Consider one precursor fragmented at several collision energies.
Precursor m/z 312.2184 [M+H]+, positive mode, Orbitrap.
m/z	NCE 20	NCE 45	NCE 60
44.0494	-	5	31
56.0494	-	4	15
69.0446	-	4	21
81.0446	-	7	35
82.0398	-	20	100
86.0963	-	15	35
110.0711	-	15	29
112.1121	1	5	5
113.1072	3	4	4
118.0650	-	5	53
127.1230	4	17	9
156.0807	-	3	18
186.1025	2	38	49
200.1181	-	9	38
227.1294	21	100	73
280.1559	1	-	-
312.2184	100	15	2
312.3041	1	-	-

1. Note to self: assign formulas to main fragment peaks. 227.1294 C13H15N4+; 186.1025 C11H12N3+; 127.1230 C7H15N2+; 86.0963 C5H12N+; 81.0446 C4H5N2+; 56.0494 C3H6N+; 44.0494 C2H6N+
2. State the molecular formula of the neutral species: C18H25N5
3. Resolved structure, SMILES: CCCN1CCN(c2nc(-c3cccc(C)c3)nnc2C)CC1
